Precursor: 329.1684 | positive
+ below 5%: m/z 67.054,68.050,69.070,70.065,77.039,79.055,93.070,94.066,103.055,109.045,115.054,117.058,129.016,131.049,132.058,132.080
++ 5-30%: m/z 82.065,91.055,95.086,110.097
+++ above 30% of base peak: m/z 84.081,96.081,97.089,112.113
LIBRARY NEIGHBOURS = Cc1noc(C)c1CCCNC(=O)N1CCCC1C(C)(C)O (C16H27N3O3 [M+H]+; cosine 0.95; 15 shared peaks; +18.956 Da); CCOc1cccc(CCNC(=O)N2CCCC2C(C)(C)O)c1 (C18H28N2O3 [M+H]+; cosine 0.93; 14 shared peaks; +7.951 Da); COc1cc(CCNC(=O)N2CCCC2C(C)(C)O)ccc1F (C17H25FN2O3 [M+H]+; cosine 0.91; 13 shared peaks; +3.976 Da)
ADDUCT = [M+H]+
FORMULA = C16H22F2N2O3
SMILES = CC(C)(O)C1CCCN1C(=O)NCCOc1ccc(F)cc1F
NAME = N-[2-(2,4-difluorophenoxy)ethyl]-2-(2-hydroxypropan-2-yl)pyrrolidine-1-carboxamide
INSTRUMENT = Bruker timsTOF Pro 2
COLLISION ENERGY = 60 eV
CCS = 175.7
